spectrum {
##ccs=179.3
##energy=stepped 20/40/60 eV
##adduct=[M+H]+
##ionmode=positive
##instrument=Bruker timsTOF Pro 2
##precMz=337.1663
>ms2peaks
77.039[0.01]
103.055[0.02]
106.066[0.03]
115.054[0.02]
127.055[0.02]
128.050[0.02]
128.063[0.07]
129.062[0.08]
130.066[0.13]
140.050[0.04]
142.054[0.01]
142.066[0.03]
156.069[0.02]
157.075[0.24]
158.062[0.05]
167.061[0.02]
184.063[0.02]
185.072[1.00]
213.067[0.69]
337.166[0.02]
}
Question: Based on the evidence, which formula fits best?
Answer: C19H20N4O2
Question: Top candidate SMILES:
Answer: N#CC1(CNC(=O)Cn2nc(-c3ccccc3)ccc2=O)CCCC1
